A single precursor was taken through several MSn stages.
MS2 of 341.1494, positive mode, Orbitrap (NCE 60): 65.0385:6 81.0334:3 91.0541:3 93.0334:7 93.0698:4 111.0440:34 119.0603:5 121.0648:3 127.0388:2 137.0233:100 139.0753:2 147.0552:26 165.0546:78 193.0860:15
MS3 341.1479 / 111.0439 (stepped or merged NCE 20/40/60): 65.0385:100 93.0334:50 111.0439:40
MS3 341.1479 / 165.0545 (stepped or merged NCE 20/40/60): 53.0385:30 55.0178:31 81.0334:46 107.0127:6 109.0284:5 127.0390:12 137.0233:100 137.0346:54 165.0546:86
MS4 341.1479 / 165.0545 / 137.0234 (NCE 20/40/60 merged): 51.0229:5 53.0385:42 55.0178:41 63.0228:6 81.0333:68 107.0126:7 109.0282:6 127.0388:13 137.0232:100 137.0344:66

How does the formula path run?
C19H21N2O4+, minus C10H12N2O gives C9H9O3+, minus C2H4 gives C7H5O3+
Adduct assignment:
[M+H]+
Elemental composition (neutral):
C19H20N2O4
Annotated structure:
CCOc1ccc(C(=O)Nc2ccc3c(c2)CC(=O)N3)cc1OCC
